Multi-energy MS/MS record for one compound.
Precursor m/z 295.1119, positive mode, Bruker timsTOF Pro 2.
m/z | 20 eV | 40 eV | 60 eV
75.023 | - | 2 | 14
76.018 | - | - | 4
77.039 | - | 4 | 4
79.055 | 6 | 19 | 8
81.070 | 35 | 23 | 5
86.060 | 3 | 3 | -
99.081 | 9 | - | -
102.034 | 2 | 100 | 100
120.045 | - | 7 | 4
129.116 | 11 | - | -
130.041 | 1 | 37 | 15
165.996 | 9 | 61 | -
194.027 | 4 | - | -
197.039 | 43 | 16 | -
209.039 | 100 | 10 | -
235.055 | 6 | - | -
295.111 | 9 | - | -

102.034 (C7H4N+) becomes the base peak at high energy, while 209.039 (C9H9N2O2S+) holds that role at low energy.
Fragmented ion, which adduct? [M+H]+. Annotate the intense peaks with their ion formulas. 209.039 C9H9N2O2S+; 197.039 C8H9N2O2S+; 165.996 C7H4NO2S+; 129.116 C7H15NO+; 102.034 C7H4N+; 81.070 C6H9+; 79.055 C6H7+; 75.023 C6H3+. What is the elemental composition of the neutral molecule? C14H18N2O3S. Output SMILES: CN(CC1CCCCO1)S(=O)(=O)c1ccccc1C#N.
